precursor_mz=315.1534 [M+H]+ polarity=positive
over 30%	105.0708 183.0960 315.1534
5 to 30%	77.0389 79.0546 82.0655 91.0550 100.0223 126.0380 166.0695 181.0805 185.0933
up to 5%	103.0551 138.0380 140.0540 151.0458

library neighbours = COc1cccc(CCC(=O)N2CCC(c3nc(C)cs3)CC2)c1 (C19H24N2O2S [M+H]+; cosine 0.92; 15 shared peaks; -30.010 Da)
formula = C18H22N2OS
smiles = s1cc(C)nc1C1CCN(C(=O)CCc2ccccc2)CC1
instrument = Bruker timsTOF Pro 2
collision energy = 20/40/60 eV combined
ccs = 166.4
